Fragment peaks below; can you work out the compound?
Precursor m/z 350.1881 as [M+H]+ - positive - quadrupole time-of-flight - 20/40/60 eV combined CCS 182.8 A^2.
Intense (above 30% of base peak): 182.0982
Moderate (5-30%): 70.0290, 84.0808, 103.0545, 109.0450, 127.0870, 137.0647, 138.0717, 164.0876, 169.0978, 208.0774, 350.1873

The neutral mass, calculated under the [M+H]+ assumption, is 350.1881 - 1.0073 = 349.1808 Da.
Of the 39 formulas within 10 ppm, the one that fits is C18H24FN3O3 (+1.9 ppm, RDBE 8).
Peak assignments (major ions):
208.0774 C11H11FNO2+, loss of C7H14N2O
182.0982 C10H13FNO+, loss of C8H12N2O2
164.0876 C10H11FN+, loss of C8H14N2O3
138.0717 C8H9FN+, loss of C10H16N2O3
127.0870 C6H11N2O+, loss of C12H14FNO2
109.0450 C7H6F+, loss of C11H19N3O3; fluorobenzyl
84.0808 C5H10N+, loss of C13H15FN2O3; tetrahydropyridinium (piperidine type)
Spectrum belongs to N-(1-acetylpiperidin-4-yl)-2-(2-fluorophenyl)morpholine-4-carboxamide (C18H24FN3O3); structure given as CC(=O)N1CCC(NC(=O)N2CCOC(c3ccccc3F)C2)CC1.
